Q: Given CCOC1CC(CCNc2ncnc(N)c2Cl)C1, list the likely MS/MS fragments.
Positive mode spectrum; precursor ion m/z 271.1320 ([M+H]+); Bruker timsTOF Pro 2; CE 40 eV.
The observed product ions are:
79.055  4 (C6H7+)
81.070  4 (C6H9+)
100.990  2
118.017  12
129.010  5
145.028  33 (C4H6ClN4+)
157.028  100 (C5H6ClN4+)
169.029  3 (C6H6ClN4+)
170.048  2 (C7H9ClN3+)
183.044  3 (C7H8ClN4+)
199.075  34 (C8H12ClN4+)
CCS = 163.6
